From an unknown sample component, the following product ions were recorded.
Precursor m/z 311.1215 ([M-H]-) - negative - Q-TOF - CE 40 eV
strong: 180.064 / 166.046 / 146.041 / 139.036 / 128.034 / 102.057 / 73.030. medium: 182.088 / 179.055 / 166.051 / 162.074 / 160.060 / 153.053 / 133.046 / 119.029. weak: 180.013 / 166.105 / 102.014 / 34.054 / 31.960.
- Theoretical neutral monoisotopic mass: 312.1285
- Precursor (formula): C15H17F2N2O3-
- For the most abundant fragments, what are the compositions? 180.064 C10H8F2N-, 166.046 C9H6F2N-, 102.057 C4H8NO2-
- Interpret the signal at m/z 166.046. C9H6F2N-
- For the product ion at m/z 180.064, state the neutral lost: C5H9NO3
- Provide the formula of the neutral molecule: C15H18F2N2O3
- RDBE: 7
- What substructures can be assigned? carboxylic acid, urea, benzene ring, aryl fluoride
- 2D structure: CC(CNC(=O)N1CCc2c(F)cc(F)cc2C1C)C(=O)O
